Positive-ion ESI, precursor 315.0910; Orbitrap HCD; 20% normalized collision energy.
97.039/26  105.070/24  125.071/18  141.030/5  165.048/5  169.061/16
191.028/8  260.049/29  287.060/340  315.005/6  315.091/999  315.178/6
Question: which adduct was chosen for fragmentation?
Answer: [M+H]+
Question: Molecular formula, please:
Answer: C15H14N4O2S
Question: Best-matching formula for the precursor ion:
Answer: C15H15N4O2S+
Question: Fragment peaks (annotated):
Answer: 287.060 C13H11N4O2S+
Question: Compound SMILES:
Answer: CCOc1cc(C(=O)Nc2nc3c(C)cccc3s2)ncn1
Question: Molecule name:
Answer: 6-ethoxy-N-(4-methyl-1,3-benzothiazol-2-yl)pyrimidine-4-carboxamide
